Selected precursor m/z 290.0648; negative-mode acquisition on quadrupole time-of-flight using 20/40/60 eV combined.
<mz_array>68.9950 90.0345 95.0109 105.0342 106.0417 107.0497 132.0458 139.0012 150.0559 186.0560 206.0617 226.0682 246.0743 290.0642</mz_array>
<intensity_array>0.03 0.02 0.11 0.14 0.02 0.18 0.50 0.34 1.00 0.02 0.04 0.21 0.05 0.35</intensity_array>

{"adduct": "[M-H]-", "candidate_formulas": "C12H12F3NO4 (+0.8 ppm), C10H9N7O4 (+1.6 ppm), C8H19FNO5PS (+5.2 ppm); 42 CHNOPSFCl formulas within 10 ppm", "formula": "C12H12F3NO4", "fragments": "226.0682 C11H10F2NO2-, 150.0559 C8H8NO2-, 139.0012 C4H2F3O2-, 132.0458 C8H6NO-, 107.0497 C7H7O-", "smiles": "Cc1ccc(C(=O)NC(CC(=O)O)C(F)(F)F)c(O)c1", "name": "4,4,4-trifluoro-3-[(2-hydroxy-4-methylphenyl)formamido]butanoic acid"}
